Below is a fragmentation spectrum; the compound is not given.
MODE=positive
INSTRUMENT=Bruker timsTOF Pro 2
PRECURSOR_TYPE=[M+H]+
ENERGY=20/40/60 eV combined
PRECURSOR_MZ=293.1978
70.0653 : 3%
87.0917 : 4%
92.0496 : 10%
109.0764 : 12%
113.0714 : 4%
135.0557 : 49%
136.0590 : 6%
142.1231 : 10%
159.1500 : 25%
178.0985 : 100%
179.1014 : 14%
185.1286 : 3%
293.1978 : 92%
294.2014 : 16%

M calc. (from [M+H]+): 293.1978 - 1.0073 = 292.1905 Da
10 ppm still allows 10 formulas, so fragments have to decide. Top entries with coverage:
C12H25FN4O3 -1.9 ppm, 22%
C15H24N4O2 +2.0 ppm, 86%
C10H25ClN8 +5.0 ppm, 61%
C8H21FN10O +7.3 ppm, 63%
C15H24N4O2 explains the most fragment signal, so it is taken as the formula (+2.0 ppm, 6 rings plus double bonds).
Interpreting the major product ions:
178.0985 C9H12N3O+, loss of C6H13NO
159.1500 C8H19N2O+, loss of C7H6N2O
135.0557 C7H7N2O+, loss of C8H18N2O
109.0764 C6H9N2+, loss of C9H16N2O2
92.0496 C6H6N+, loss of C9H19N3O2
Answer: C15H24N4O2, Cc1cc(NC(=O)NCCN2CCOCC2(C)C)ccn1
